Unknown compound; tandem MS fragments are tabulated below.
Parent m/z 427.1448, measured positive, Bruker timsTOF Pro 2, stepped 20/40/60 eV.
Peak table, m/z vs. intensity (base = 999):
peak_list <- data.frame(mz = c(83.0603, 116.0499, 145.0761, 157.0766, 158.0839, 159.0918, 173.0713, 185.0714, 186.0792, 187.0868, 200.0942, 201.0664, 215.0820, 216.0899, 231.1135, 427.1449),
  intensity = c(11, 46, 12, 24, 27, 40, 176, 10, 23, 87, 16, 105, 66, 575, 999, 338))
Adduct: [M+H]+
Formula: C21H22N4O4S
Name: 1-(4-cyanophenyl)-N-[(3,5-dimethoxyphenyl)(1-methyl-1H-imidazol-2-yl)methyl]methanesulfonamide
Smiles: COc1cc(OC)cc(C(NS(=O)(=O)Cc2ccc(C#N)cc2)c2nccn2C)c1
